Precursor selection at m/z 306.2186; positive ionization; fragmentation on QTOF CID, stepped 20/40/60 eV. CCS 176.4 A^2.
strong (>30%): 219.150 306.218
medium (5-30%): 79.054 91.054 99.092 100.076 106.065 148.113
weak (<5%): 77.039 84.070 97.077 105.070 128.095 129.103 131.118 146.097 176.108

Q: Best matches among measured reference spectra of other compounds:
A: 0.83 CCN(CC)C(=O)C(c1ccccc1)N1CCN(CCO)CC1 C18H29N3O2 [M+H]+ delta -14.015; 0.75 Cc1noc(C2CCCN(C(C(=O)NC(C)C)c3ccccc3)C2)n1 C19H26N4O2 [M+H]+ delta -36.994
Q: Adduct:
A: [M+H]+
Q: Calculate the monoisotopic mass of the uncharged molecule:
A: 305.2103
Q: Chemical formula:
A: C17H27N3O2
Q: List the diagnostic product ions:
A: 91.054 = benzyl/tropylium
Q: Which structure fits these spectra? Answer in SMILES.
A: CC(C)NC(=O)C(c1ccccc1)N1CCN(CCO)CC1
